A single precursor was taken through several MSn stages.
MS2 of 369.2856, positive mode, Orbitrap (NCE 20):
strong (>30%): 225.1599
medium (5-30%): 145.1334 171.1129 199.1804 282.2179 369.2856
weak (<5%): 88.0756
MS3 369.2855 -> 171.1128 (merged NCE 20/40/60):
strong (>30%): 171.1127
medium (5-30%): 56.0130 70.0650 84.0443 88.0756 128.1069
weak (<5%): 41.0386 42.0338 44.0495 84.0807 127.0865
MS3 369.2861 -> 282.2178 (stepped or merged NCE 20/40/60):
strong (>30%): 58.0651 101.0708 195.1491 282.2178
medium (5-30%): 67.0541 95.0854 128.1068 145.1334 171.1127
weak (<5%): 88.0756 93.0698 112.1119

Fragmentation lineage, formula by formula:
C19H37N4O3+ -(C11H22N2O)-> C8H15N2O2+
C19H37N4O3+ -(C4H9NO)-> C15H28N3O2+
ADDUCT	[M+H]+
FORMULA	C19H36N4O3
SMILES	CC(CNC(=O)NCC1(N2CCOCC2)CCCCC1)N1CCOCC1
